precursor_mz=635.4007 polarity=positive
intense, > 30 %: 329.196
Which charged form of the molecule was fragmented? [2M+Na]+
What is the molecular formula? C16H26N4O2
Which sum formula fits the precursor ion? C32H52N8NaO4+
Instrument: Bruker timsTOF Pro 2
Which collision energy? 40 eV
CCS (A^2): 264.9
